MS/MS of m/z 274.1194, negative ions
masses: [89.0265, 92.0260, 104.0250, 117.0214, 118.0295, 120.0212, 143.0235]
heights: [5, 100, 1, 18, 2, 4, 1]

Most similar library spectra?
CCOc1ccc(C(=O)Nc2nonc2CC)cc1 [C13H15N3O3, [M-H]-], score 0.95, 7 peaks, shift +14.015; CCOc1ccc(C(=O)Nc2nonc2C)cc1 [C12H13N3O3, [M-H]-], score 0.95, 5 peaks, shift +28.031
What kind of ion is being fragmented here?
[M-H]-
Exact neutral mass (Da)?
275.1270
Formula:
C14H17N3O3
Best-matching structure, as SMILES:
c1cc(C(=O)Nc2nonc2CC)ccc1OC(C)C
Instrument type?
Bruker timsTOF Pro 2
Which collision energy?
60 eV
Collision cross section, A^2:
170.9
